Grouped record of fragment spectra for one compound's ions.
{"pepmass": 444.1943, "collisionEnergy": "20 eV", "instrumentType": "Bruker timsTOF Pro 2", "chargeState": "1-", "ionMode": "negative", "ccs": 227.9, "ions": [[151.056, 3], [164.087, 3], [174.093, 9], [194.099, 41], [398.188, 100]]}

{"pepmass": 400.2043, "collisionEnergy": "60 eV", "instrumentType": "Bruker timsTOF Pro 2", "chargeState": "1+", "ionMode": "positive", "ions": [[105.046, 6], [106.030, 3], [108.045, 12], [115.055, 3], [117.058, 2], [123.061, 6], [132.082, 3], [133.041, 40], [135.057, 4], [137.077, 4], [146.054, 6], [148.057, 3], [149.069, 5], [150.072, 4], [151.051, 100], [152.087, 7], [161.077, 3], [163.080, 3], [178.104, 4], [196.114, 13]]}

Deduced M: 399.1961 from 444.1943 as [M+HCOO]-; 399.1970 from 400.2043 as [M+H]+.
Which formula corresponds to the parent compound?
C22H26FN3O3
Product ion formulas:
from the [M+HCOO]- precursor, 398.188 C22H25FN3O3-; 194.099 C11H13FNO-; 174.093 C11H12NO-; 164.087 C10H11FN-
Tentative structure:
Cc1cc(C2CN(C(=O)NCc3ccc(OCC4CC4)nc3)CCO2)ccc1F
